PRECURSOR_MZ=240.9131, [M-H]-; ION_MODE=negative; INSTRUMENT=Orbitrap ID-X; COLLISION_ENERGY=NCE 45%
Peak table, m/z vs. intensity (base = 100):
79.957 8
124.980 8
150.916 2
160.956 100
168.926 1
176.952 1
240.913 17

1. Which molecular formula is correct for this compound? C6H4Cl2O4S
2. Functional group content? phenol; sulfonic acid; benzene ring; aryl chloride
3. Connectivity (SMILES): O=S(=O)(O)c1cc(Cl)cc(Cl)c1O
